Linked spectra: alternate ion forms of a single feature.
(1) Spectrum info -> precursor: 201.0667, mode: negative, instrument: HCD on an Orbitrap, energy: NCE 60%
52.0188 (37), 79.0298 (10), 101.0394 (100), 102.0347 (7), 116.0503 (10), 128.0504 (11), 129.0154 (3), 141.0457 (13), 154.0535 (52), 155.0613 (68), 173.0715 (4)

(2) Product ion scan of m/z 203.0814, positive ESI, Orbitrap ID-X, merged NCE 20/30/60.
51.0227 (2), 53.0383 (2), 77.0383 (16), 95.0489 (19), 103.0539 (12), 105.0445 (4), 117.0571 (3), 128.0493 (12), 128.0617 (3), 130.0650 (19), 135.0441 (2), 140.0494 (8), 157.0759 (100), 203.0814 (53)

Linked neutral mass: 202.0740 from 201.0667 as [M-H]-; 202.0741 from 203.0814 as [M+H]+
{"formula": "C11H10N2O2", "fragments": "from the [M-H]- precursor, 155.0613 C10H7N2-; 141.0457 C9H5N2-; 128.0504 C9H6N-; 79.0298 C4H3N2-; 52.0188 C3H2N-", "smiles": "c1cccc(-c2ccn(CC(=O)O)n2)c1"}
